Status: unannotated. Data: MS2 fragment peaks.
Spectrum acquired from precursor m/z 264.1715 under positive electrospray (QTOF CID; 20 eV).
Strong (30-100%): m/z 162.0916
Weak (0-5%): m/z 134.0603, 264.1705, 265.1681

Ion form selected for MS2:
[M+H]+
Proposed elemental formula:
C14H21N3O2
Structure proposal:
c1cnccc1C1OCCCC1NC(=O)C(N)CC
